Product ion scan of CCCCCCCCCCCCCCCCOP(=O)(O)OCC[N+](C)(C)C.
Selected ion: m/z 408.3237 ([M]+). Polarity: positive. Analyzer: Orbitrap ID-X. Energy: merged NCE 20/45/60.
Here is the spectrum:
86.096 (999, C5H12N+), 125.000 (954, C2H6O4P+), 408.323 (622, C21H47NO4P+), 184.073 (372, C5H15NO4P+), 60.080 (222, C3H10N+), 98.984 (210, H4O4P+), 71.073 (210, C4H9N+), 45.033 (58, C2H5O+), 56.049 (43, C3H6N+), 104.107 (34, C5H14NO+), 57.070 (30, C4H9+)
